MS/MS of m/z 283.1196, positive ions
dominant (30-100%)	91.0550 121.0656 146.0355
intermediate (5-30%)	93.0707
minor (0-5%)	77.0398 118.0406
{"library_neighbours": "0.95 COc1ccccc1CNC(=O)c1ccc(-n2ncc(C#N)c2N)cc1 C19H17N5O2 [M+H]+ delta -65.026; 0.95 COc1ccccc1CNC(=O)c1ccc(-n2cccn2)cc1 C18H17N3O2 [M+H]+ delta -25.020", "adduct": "[M+H]+", "formula": "C15H14N4O2", "fragments": "146.0355 C7H4N3O+; 121.0656 C8H9O+; 118.0406 C6H4N3+; 93.0707 C7H9+; 91.0550 C7H7+", "diagnostic_ions": "91.0550 = benzyl/tropylium", "smiles": "COc1ccccc1CNC(=O)c1cnn2cccnc12", "instrument": "Bruker timsTOF Pro 2", "collision_energy": "40 eV", "ccs": "162.9"}
